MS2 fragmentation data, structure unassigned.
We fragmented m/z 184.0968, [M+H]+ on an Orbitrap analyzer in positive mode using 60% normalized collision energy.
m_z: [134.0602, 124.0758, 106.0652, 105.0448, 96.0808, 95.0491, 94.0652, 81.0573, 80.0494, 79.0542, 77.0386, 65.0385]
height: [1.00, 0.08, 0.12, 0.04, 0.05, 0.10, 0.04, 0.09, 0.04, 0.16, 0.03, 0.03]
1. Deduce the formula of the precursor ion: C9H14NO3+
2. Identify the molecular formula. C9H13NO3
3. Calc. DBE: 4
4. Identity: Ginkgotoxin
5. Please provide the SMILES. COCc1c(CO)cnc(C)c1O
